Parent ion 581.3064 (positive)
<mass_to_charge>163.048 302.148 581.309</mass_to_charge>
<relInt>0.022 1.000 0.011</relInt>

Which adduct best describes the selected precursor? [2M+Na]+. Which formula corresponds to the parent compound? C14H21N3O3. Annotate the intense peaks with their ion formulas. 302.148 C14H21N3NaO3+. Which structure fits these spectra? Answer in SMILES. Cc1cc(C(=O)N2CCCCC2CCC(=O)O)nn1C. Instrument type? Bruker timsTOF Pro 2. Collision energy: 20/40/60 eV combined. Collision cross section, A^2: 235.2.
